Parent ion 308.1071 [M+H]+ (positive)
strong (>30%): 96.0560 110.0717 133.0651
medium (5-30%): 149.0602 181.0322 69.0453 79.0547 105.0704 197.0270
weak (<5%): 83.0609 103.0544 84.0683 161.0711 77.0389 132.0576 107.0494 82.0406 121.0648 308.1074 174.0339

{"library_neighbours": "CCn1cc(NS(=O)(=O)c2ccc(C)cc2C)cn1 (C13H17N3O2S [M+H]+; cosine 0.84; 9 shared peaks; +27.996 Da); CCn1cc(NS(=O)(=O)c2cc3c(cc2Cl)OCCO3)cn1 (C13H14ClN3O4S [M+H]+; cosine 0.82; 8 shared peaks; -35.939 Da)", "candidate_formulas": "C14H14F5NO (+0.9 ppm), C14H17N3O3S (+2.5 ppm), C9H18ClN7OS (+5.3 ppm), C8H20Cl2FN5O2 (+6.6 ppm), C11H21N3O3S2 (-8.5 ppm); 45 CHNOPSFCl formulas within 10 ppm", "formula": "C14H17N3O3S", "smiles": "CCn1cc(NS(=O)(=O)c2ccc3c(c2)CC(C)O3)cn1", "instrument": "Bruker timsTOF Pro 2", "collision_energy": "40 eV", "ccs": "178.8"}
